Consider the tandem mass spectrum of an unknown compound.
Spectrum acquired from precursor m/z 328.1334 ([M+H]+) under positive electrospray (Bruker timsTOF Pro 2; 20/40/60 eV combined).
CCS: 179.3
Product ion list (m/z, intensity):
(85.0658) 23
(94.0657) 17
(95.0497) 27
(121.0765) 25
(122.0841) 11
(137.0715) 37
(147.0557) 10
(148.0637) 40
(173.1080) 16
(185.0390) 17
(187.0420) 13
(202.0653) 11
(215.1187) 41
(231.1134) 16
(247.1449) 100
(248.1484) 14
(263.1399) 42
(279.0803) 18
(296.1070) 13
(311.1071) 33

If [M+H]+ is correct, the neutral compound is 328.1334 - 1.0073 = 327.1261 Da.
Candidates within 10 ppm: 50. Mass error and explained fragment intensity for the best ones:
C13H19FN5O2P +0.3 ppm, 76%
C12H15F2N7O2 +1.8 ppm, 52%
C14H21N3O4S +2.6 ppm, 87%
C10H20F2N5O3P -3.2 ppm, 71%
C12H24ClFN3O2P -5.3 ppm, 56%
Taking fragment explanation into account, C14H21N3O4S ranks highest (+2.6 ppm; RDBE 6).
MS2 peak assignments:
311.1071 C14H19N2O4S+, loss of ammonia (H3N)
279.0803 C13H15N2O3S+, loss of CH7NO
247.1449 C14H19N2O2+, loss of H3NO2S
215.1187 C13H15N2O+, loss of CH7NO3S
185.0390 C7H9N2O2S+, loss of C7H13NO2
148.0637 C8H8N2O+, loss of C6H14NO3S
121.0765 C7H9N2+, loss of C7H13NO4S
95.0497 C6H7O+, loss of C8H15N3O3S
85.0658 C5H9O+, loss of C9H13N3O3S
Which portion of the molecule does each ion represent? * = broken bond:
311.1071 *S(=O)(=O)c1ccc(NC)c(NC(=O)CC2(OC)CCC2)c1
279.0803 *C1(CC(=O)Nc2cc(S(*)(=O)=O)ccc2NC)CCC1
247.1449 *c1ccc(NC)c(NC(=O)CC2(OC)CCC2)c1
215.1187 *c1ccc(NC)c(NC(=O)CC2(*)CCC2)c1
With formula C14H21N3O4S, the structure that explains the spectrum is CNc1ccc(S(N)(=O)=O)cc1NC(=O)CC1(OC)CCC1.
